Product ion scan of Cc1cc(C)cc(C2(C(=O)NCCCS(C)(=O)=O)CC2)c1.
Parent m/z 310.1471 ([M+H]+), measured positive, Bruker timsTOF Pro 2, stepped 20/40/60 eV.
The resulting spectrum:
91.054:5[C7H7+] 105.070:24[C8H9+] 115.054:8[C9H7+] 117.070:8[C9H9+] 128.062:6[C10H8+] 129.070:12[C10H9+] 130.078:26[C10H10+] 143.086:4[C11H11+] 145.102:100[C11H13+] 173.097:16[C12H13O+] 310.147:12[C16H24NO3S+]
